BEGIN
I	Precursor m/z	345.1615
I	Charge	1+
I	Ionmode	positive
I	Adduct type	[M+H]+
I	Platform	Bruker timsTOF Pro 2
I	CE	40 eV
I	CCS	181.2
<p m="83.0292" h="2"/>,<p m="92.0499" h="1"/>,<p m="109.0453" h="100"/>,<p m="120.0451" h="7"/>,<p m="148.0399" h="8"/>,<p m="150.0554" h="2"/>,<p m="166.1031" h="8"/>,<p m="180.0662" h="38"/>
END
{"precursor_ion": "C19H22FN2O3+", "fragments": "180.0662 C9H10NO3+; 166.1031 C10H13FN+; 109.0453 C7H6F+", "diagnostic_ions": "109.0453 = fluorobenzyl", "formula": "C19H21FN2O3", "rdbe": "10", "groups": "ester; amide; methoxy; benzene ring; aryl fluoride", "smiles": "c1(F)ccccc1CN(C(=O)c1[nH]c(C)c(C(=O)OC)c1C)C1CC1"}
